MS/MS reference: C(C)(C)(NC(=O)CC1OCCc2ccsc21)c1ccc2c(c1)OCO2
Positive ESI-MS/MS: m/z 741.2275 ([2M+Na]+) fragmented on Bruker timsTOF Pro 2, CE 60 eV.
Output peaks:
30-100%	382.109 [C19H21NNaO4S+]; 352.098 [C18H19NNaO3S+]
5-30%	220.041 [C9H11NNaO2S+]; 190.030 [C8H9NNaOS+]
CCS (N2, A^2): 245.9
